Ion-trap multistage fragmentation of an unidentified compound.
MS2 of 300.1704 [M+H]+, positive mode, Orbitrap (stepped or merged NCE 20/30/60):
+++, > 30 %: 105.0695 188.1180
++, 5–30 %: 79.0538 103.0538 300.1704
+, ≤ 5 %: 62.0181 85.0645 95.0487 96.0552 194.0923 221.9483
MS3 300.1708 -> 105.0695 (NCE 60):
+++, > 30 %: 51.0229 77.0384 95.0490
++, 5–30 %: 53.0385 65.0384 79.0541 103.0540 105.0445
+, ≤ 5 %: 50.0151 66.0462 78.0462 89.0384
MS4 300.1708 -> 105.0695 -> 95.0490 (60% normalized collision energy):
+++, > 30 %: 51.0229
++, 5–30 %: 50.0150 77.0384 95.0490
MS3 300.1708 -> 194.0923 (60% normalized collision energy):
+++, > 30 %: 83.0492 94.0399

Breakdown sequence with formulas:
C17H22N3O2+ -(C9H13N3O2)-> C8H9+
C17H22N3O2+ -(C8H10)-> C9H12N3O2+
Formula: C17H21N3O2
Smiles: Cc1cccc(Cn2nccc2NC(=O)C2CCOCC2)c1
